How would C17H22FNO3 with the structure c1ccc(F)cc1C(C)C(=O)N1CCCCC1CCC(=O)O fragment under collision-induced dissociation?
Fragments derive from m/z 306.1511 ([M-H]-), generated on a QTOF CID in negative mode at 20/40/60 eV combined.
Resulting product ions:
- Abundant (> 30 %): 156.1032 [C8H14NO2-]
- Less abundant (5–30 %): 138.0924 [C8H12NO-]; 306.1520 [C17H21FNO3-]
- Low abundance (≤ 5 %): 110.0977 [C7H12N-]
CCS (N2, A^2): 174.1
